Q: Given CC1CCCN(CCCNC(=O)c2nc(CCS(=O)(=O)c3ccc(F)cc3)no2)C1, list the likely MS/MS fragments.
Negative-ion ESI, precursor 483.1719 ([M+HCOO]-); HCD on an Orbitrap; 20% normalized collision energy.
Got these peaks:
41.9984 999
158.9923 599
437.1665 290
417.1608 204
44.9981 106
207.0235 74
180.1507 26
